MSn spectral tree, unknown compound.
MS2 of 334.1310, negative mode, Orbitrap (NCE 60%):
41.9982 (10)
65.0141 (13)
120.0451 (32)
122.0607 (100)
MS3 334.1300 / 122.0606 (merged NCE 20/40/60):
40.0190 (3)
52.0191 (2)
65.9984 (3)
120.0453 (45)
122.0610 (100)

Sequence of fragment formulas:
C18H16N5O2-, minus C11H8N4O gives C7H8NO-
Note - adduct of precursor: [M-H]-
Suggest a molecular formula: C18H17N5O2
Resolved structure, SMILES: Cc1ccc(O)cc1Nc1ccnc(Nc2cccc(C(N)=O)c2)n1
Compound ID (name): Lck inhibitor 2
